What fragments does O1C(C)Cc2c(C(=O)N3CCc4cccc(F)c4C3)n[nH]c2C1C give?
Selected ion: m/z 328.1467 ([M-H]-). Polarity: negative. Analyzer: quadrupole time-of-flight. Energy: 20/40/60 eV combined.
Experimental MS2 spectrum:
101.0398  4
107.0616  12
132.0568  7
151.0886  4
264.1140  8
265.1338  2
280.1444  4
281.1307  2
284.1205  11
308.1402  44
328.1464  100
